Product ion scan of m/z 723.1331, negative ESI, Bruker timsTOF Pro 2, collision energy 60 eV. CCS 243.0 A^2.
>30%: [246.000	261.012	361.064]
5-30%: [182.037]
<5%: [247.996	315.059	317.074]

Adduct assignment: [2M-H]-. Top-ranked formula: C14H19ClN2O5S. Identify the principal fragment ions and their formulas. 246.000 C9H9ClNO3S-; 182.037 C9H9ClNO-. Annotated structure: CCCC(NS(=O)(=O)c1cc(C(=O)NC)cc(Cl)c1C)C(=O)O. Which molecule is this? 2-[3-chloro-2-methyl-5-(methylcarbamoyl)benzenesulfonamido]pentanoic acid.
